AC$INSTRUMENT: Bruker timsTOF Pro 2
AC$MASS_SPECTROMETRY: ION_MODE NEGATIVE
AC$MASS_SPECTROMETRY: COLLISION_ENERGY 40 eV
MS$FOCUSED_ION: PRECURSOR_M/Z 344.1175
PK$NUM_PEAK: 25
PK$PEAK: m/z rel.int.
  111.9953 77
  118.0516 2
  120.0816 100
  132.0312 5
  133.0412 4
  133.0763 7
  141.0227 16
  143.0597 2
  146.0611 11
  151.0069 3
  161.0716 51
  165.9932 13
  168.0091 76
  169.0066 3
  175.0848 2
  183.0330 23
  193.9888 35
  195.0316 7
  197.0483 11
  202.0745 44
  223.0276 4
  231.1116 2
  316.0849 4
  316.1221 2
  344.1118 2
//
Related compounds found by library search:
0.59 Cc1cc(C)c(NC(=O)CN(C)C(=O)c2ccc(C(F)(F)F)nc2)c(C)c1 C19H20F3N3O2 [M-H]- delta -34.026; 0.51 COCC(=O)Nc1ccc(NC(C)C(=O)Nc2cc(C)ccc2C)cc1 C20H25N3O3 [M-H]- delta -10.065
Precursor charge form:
[M-H]-
Exact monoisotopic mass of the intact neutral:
345.1244
MolecularFormula:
C18H20ClN3O2
What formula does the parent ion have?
C18H19ClN3O2-
Key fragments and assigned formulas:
193.9888 C8H3ClN2O2-; 183.0330 C8H8ClN2O-; 165.9932 C7H3ClN2O-; 161.0716 C9H9N2O-; 146.0611 C9H8NO-; 141.0227 C6H6ClN2-; 120.0816 C8H10N-; 111.9953 C5H3ClN-
Canonical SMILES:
CCN(CC(=O)Nc1c(C)cccc1C)C(=O)c1ccc(Cl)cn1
Compound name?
2-[1-(5-chloropyridin-2-yl)-N-ethylformamido]-N-(2,6-dimethylphenyl)acetamide
